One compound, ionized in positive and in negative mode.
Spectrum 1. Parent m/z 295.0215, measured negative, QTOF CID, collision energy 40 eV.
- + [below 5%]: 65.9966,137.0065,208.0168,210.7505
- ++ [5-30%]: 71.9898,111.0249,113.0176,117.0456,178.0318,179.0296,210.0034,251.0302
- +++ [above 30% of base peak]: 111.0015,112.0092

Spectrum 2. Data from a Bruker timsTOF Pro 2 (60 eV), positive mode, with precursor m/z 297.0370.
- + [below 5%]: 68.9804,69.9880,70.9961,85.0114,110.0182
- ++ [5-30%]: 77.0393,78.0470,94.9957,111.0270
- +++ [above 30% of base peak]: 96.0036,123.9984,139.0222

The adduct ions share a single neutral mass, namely 296.0288 from 295.0215 as [M-H]-; 296.0297 from 297.0370 as [M+H]+.
Q: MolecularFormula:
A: C12H12N2O3S2
Q: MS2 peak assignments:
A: from the [M+H]+ precursor, 139.0222 C7H7OS+; 123.9984 C6H4OS+; 111.0270 C6H7S+; 96.0036 C5H4S+; 94.9957 C5H3S+
Q: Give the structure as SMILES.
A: c1cc(C(=O)NCc2nc(C(=O)O)cs2)sc1CC
